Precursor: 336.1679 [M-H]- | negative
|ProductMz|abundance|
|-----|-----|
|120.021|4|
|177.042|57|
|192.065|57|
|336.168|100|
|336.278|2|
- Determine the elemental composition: C15H23N5O4
- Key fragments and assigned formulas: 177.042 C7H5N4O2-
- 2D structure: COCC1CC(OC)CN1Cc1nc2c(=O)n(C)c(=O)n(C)c2[nH]1
- Instrument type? Bruker timsTOF Pro 2
- Collision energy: stepped 20/40/60 eV
- Collision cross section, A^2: 181.8
